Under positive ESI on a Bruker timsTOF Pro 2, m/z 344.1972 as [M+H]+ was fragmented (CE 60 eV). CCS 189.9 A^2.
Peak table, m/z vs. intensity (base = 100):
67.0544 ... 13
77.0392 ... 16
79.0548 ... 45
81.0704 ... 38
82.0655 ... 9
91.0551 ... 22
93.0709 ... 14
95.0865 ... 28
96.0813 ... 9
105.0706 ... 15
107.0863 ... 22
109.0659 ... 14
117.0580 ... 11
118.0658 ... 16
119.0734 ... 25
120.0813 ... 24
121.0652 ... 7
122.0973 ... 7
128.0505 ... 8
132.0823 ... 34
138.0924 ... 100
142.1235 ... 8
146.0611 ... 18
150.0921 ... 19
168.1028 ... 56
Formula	C19H25N3O3
Name	N-[2-(2,3-dihydro-1H-indol-1-yl)-2-oxoethyl]-8-oxa-2-azaspiro[4.5]decane-2-carboxamide
Smiles	O=C(NCC(=O)N1CCc2ccccc21)N1CCC2(CCOCC2)C1
